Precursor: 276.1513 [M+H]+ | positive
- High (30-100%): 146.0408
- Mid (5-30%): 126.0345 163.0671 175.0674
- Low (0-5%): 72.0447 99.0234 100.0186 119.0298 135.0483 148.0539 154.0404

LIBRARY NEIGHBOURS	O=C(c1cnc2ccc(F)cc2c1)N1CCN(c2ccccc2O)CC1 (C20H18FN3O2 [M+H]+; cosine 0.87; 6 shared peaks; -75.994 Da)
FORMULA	C15H18FN3O
PRECURSOR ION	C15H19FN3O+
FRAGMENTS	175.0674 C10H8FN2+; 163.0671 C9H8FN2+; 146.0408 C9H5FN+
SMILES	CCCNC(=O)CCNc1ccc2ccc(F)cc2n1
INSTRUMENT	Bruker timsTOF Pro 2
COLLISION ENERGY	60 eV
CCS	163.5
